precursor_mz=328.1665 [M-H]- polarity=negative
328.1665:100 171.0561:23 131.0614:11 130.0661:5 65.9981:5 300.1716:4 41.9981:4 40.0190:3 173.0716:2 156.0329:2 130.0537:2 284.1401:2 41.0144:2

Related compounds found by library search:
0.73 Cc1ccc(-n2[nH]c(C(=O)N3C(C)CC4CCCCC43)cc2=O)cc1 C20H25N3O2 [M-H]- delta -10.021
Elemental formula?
C18H23N3O3
What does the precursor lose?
CO (carbon monoxide) to 300.1716
Marker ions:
41.9981 = cyanate
What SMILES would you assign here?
CCC1(C)COCCN1C(=O)c1cc(=O)n(-c2ccc(C)cc2)[nH]1
Instrument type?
Orbitrap ID-X, MSn scans merged into one pseudo-MS2
Energy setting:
NCE 20/40/45/60 merged
